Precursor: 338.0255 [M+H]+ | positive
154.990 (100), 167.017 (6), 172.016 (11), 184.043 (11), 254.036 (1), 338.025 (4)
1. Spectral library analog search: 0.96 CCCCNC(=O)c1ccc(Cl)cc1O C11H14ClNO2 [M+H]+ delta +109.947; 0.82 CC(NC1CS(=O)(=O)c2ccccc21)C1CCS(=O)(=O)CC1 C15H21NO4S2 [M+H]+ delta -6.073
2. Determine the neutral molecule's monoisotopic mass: 337.0176
3. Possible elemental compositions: C15H12ClNO4S (+2.0 ppm), C12H10ClF2NO6 (+5.2 ppm), C10H9F6NO3S (-7.4 ppm); 102 CHNOPSFCl formulas within 10 ppm
4. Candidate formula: C15H12ClNO4S
5. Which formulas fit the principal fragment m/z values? 184.043 C8H10NO2S+, 172.016 C7H7ClNO2+, 167.017 C8H7O2S+, 154.990 C7H4ClO2+
6. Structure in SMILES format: O=C(NC1CS(=O)(=O)c2ccccc21)c1cc(Cl)ccc1O
7. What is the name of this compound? 5-chloro-N-(1,1-dioxo-2,3-dihydro-1lambda6-benzothiophen-3-yl)-2-hydroxybenzamide
8. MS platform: Bruker timsTOF Pro 2
9. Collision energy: 20 eV
10. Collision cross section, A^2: 173.9
